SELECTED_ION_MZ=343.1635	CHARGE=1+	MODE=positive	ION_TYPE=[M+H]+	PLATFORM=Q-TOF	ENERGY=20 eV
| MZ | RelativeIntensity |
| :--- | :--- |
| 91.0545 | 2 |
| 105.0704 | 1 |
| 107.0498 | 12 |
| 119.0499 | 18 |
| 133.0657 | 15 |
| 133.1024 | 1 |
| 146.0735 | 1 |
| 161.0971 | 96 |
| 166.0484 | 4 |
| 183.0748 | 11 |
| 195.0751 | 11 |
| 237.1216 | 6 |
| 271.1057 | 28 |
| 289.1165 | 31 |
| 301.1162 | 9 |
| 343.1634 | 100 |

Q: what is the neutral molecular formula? C17H21F3N2O2. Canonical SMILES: c1ccc(OC2CCC2)c(CNC(=O)C2CNCC2C(F)(F)F)c1.
